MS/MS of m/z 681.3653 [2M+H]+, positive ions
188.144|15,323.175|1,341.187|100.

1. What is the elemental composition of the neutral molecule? C20H24N2O3
2. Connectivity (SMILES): Cc1cc(O)nc(C(=O)N2CCC(CO)(Cc3ccccc3)CC2)c1
3. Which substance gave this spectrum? 6-[4-benzyl-4-(hydroxymethyl)piperidine-1-carbonyl]-4-methylpyridin-2-ol
4. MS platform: Bruker timsTOF Pro 2
5. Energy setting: 40 eV
6. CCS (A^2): 265.9
